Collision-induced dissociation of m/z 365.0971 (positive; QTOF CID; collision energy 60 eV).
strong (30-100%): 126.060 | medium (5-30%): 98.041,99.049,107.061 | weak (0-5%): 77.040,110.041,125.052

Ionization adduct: [M+H]+
Molecular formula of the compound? C17H17FN2O4S
Enter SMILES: Cc1ccc(O)c(S(=O)(=O)Nc2ccc(F)c(NC(=O)C3CC3)c2)c1
Assigned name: N-[2-fluoro-5-(2-hydroxy-5-methylbenzenesulfonamido)phenyl]cyclopropanecarboxamide
